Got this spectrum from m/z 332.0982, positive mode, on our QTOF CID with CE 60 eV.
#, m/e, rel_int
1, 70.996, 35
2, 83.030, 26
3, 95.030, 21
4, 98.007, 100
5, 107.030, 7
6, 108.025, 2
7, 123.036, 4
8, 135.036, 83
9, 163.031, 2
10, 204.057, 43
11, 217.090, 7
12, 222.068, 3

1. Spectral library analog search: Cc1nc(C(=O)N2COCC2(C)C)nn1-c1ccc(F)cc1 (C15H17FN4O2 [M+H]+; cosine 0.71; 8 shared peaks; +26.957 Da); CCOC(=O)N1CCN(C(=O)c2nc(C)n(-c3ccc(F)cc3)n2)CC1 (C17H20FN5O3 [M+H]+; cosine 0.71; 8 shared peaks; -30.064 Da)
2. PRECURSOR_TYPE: [M+H]+
3. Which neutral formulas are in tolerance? C9H22ClN5O2S2 (+1.7 ppm), C15H14FN5OS (+1.9 ppm), C11H19F2NO6S (+2.4 ppm); 65 CHNOPSFCl formulas within 10 ppm
4. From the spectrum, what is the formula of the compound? C15H14FN5OS
5. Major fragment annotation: 217.090 C11H10FN4+; 204.057 C10H7FN3O+; 95.030 C6H4F+
6. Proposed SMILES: Cc1nc(C(=O)N(C)Cc2cscn2)nn1-c1ccc(F)cc1
